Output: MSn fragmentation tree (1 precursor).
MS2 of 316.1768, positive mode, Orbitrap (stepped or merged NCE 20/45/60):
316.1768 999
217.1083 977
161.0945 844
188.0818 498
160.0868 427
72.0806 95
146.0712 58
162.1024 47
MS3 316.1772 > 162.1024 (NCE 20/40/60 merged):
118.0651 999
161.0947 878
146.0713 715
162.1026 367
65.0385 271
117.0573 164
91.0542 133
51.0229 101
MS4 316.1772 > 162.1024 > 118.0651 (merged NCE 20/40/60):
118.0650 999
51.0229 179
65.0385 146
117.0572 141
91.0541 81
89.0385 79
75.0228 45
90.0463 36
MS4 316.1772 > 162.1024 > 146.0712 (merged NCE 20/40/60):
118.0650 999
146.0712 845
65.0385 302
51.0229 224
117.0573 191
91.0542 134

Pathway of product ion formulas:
C16H22N5O2+ -(C7H10N2O2)-> C9H12N3+ -(CH4N2)-> C8H8N+
C16H22N5O2+ -(C7H10N2O2)-> C9H12N3+ -(CH4)-> C8H8N3+
1. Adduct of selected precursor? [M+H]+
2. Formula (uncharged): C16H21N5O2
3. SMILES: Cc1cc(C(=O)N2CC(=O)NCC2(C)C)c2c(C)nn(C)c2n1
